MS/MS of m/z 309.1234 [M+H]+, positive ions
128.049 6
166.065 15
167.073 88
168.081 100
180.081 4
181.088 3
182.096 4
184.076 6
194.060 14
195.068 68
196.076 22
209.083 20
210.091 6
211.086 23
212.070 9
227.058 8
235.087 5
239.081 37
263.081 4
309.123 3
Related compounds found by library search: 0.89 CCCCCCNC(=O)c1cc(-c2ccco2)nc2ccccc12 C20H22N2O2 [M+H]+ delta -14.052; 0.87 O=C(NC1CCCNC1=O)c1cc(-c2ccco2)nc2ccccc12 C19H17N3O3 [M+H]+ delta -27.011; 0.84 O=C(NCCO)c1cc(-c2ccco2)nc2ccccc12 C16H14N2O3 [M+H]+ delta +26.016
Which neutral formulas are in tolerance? C18H16N2O3 (+0.1 ppm), C12H17N6O2P (+3.5 ppm), C13H16F4N2O2 (+4.3 ppm), C13H25ClN2S2 (+4.4 ppm); 22 CHNOPSFCl formulas within 5 ppm
Write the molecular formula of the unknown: C18H16N2O3
Precursor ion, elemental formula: C18H17N2O3+
Exercise: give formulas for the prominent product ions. 195.068 C13H9NO+; 168.081 C12H10N+; 167.073 C12H9N+
Rings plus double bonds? 12
Q: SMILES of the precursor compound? O=C(NC1CCOC1)c1cc(-c2ccco2)nc2ccccc12
Instrument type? Orbitrap ID-X
CE: 60% (normalized)
